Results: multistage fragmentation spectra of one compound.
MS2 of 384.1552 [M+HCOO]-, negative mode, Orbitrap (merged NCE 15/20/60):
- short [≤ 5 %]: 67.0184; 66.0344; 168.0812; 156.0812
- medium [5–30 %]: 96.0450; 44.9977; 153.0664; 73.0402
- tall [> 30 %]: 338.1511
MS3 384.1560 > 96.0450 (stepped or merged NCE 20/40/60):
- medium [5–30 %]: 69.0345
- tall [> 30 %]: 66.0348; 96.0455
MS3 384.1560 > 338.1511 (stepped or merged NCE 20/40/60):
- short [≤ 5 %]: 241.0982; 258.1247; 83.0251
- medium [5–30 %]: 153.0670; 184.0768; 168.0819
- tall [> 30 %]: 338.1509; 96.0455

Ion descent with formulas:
C20H22N3O5- -(C15H16N2O4)-> C5H6NO-
C20H22N3O5- -(CH2O2)-> C19H20N3O3-
Formula: C19H21N3O3
Name: N-({[(furan-2-yl)methyl]carbamoyl}methyl)-4-(1H-indol-3-yl)butanamide
Smiles: O=C(CCCc1c[nH]c2ccccc12)NCC(=O)NCc1ccco1
